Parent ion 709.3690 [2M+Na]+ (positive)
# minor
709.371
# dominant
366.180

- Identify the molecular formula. C19H25N3O3
- Instrument: Bruker timsTOF Pro 2
- Which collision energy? stepped 20/40/60 eV
- Collision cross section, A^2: 272.7
